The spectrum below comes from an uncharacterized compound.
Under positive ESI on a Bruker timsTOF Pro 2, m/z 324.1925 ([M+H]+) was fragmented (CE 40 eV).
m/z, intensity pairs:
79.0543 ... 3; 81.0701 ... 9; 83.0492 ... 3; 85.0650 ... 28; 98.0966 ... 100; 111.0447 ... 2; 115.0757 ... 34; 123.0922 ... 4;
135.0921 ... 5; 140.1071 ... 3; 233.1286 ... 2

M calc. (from [M+H]+): 324.1925 - 1.0073 = 323.1852 Da
10 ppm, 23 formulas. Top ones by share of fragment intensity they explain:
C9H25N9O2S +0.1 ppm, 98%
C16H25N3O4 +2.2 ppm, 100%
C10H26N7O3P +5.4 ppm, 98%
C9H22FN9O3 +7.0 ppm, 98%
In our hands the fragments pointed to C16H25N3O4: +2.2 ppm, RDBE 6.
Explained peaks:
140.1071 C8H14NO+, loss of C8H12N2O3
135.0921 C8H11N2+, loss of C8H15NO4
123.0922 C7H11N2+, loss of C9H15NO4
115.0757 C6H11O2+, loss of C10H15N3O2
98.0966 C6H12N+, loss of C10H14N2O4
85.0650 C5H9O+, loss of C11H17N3O3
81.0701 C6H9+, loss of C10H17N3O4
With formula C16H25N3O4, the structure that explains the spectrum is c1(C2(NC(C)=O)CCCCC2)noc(C2(OC)CCOCC2)n1.
